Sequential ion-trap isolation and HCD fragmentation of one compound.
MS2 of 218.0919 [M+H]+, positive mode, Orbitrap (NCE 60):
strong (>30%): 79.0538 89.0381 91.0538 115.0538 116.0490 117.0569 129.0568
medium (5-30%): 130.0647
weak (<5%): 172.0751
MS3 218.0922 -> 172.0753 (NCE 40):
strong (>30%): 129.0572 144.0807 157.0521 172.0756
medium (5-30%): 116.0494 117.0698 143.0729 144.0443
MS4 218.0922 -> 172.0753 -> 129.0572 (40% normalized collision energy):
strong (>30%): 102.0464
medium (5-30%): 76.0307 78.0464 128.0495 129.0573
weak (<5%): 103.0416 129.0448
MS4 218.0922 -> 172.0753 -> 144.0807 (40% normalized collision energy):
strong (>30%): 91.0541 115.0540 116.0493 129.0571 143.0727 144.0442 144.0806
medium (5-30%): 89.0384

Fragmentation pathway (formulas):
C11H12N3O2+ -(H2N2O)-> C11H10NO+ -(C2H3O)-> C9H7N+
C11H12N3O2+ -(H2N2O)-> C11H10NO+ -(CO)-> C10H10N+
From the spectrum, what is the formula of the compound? C11H11N3O2
Output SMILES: CCc1ccc(-n2cc(C(=O)O)nn2)cc1
